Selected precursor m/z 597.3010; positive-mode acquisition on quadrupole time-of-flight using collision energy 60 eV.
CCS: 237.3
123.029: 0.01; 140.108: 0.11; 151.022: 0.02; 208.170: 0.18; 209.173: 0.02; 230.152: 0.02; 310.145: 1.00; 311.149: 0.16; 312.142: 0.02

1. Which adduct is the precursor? [2M+Na]+
2. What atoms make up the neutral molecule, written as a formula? C14H25NO3S
3. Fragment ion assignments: 310.145 C14H25NNaO3S+; 208.170 C13H22NO+; 140.108 C8H14NO+
4. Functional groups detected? amide, sulfone, long alkyl chain
5. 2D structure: CS(=O)(=O)CC1(CC(=O)N2CCCCCCC2)CC1
6. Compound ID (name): 1-(azocan-1-yl)-2-[1-(methanesulfonylmethyl)cyclopropyl]ethan-1-one
